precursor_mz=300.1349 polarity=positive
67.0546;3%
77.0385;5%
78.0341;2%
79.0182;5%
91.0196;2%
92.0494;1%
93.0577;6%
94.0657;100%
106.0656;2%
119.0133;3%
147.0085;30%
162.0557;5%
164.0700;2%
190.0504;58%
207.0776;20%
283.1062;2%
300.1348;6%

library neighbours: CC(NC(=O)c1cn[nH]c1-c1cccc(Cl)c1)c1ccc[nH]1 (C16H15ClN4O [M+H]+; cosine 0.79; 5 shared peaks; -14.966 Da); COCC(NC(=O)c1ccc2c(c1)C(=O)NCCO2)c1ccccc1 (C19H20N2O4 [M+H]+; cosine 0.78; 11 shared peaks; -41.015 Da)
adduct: [M+H]+
formula: C16H17N3O3
precursor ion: C16H18N3O3+
fragments: 207.0776 C10H11N2O3+, 190.0504 C10H8NO3+, 147.0085 C8H3O3+, 94.0657 C6H8N+, 93.0577 C6H7N+
name: 5-oxo-N-[2-(1H-pyrrol-2-yl)ethyl]-2,3,4,5-tetrahydro-1,4-benzoxazepine-7-carboxamide
smiles: O=C(NCCc1ccc[nH]1)c1ccc2c(c1)C(=O)NCCO2
instrument: Bruker timsTOF Pro 2
collision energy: 20/40/60 eV combined
ccs: 175.4
